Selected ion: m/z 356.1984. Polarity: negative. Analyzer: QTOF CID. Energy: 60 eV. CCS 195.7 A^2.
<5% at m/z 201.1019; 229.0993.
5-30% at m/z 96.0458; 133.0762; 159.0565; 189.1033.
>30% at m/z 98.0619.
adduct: [M-H]-
formula: C20H27N3O3
smiles: CC(CC(=O)Nc1cccc(N2CCCCC2=O)c1)N1CCCCC1=O
